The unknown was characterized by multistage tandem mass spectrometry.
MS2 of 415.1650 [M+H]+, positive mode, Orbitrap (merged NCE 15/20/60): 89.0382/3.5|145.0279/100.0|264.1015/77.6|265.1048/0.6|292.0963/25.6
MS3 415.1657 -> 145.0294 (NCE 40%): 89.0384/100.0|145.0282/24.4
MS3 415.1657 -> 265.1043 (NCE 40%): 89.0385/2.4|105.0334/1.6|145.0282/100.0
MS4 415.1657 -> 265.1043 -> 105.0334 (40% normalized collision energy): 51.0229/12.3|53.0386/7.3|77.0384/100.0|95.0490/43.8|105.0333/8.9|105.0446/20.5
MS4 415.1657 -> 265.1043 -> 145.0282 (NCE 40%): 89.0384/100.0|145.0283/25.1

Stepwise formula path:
C25H23N2O4+ -(C16H18N2O2)-> C9H5O2+
FORMULA	C25H22N2O4
SMILES	COc1cccc(NC(=O)C(Cc2ccccc2)NC(=O)c2cc3ccccc3o2)c1
NAME	EiM08-08779
